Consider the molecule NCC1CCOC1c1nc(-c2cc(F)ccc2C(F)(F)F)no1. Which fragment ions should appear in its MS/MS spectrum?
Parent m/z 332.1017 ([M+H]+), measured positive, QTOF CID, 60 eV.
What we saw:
217.039,30[C9H5F4N2+] 191.024,4 190.027,9 163.017,100[C7H3F4+] 143.011,3[C7H2F3+] 113.021,3 71.050,6[C4H7O+]
